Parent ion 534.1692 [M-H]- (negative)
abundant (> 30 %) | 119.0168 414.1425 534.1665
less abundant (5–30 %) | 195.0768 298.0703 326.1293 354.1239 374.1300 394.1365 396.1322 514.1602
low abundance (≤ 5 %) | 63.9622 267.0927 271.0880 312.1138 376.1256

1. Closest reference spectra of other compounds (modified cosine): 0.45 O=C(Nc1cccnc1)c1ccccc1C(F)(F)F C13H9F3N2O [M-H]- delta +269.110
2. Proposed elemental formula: C23H29F4N3O5S
3. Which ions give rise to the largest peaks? 354.1239 C17H16F4N3O-, 119.0168 C4H7O2S-
4. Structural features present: amide, sulfone, ketone, secondary amine, benzene ring, trifluoromethyl, aryl fluoride
5. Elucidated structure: CCC(NC(=O)C(CS(=O)(=O)CC1CC1)NC(c1ccc(F)cc1)C(F)(F)F)C(=O)C(=O)NC1CC1
6. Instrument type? Orbitrap ID-X
7. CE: NCE 15%
